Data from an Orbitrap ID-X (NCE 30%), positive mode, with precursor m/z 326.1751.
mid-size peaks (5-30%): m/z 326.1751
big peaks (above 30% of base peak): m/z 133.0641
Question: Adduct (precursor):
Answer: [M+H]+
Question: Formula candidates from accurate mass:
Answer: C20H23NO3 (+0.1 ppm), C13H23N7OS (-2.0 ppm), C15H23F4NO2 (+4.1 ppm), C13H20FN7O2 (+4.8 ppm); 16 CHNOPSFCl formulas within 5 ppm
Question: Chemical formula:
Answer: C20H23NO3
Question: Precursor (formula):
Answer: C20H24NO3+
Question: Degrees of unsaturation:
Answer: 10
Question: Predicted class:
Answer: Organoheterocyclic compounds / Isoquinolines and derivatives
Question: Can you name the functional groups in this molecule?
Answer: amide; methoxy; benzene ring
Question: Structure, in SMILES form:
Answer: COc1cc2c(cc1OC)CN(C(=O)c1cccc(C)c1C)CC2
Question: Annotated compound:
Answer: (6,7-dimethoxy-3,4-dihydroisoquinolin-2(1H)-yl)(2,3-dimethylphenyl)methanone
